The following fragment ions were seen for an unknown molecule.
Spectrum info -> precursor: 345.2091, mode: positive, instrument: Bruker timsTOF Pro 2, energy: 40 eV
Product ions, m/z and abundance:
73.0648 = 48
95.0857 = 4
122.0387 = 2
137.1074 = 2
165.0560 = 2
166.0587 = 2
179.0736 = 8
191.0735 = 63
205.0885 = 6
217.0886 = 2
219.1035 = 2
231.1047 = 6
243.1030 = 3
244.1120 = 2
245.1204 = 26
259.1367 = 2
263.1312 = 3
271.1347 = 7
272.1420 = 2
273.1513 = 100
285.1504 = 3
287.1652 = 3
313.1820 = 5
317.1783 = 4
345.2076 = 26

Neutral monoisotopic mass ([M+H]+): 345.2091 - 1.0073 = 344.2018 Da
Formula: C19H25FN4O, +1.7 ppm, RDBE 9 (one of 32 candidates at 10 ppm).
Can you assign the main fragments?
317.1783 C17H22FN4O+, loss of ethylene (C2H4)
313.1820 C18H22FN4+, loss of methanol (CH4O)
273.1513 C15H18FN4+, loss of C4H8O
271.1347 C15H16FN4+, loss of C4H10O
245.1204 C13H14FN4+, loss of C6H12O
231.1047 C12H12FN4+, loss of C7H14O
205.0885 C10H10FN4+, loss of C9H16O
191.0735 C9H8FN4+, loss of C10H18O
73.0648 C4H9O+, loss of C15H17FN4
Assign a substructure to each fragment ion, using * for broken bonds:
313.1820 *C(C)Cn1c(-c2ccccc2F)nnc1N1CCC2(CCC2)C1
273.1513 *n1c(-c2ccccc2F)nnc1N1CCC2(CCC2)C1
271.1347 *n1c(-c2ccccc2F)nnc1N1CCC2(CCC2)C1
73.0648 *CC(C)OC
The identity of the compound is COC(C)Cn1c(-c2ccccc2F)nnc1N1CCC2(CCC2)C1, formula C19H25FN4O.
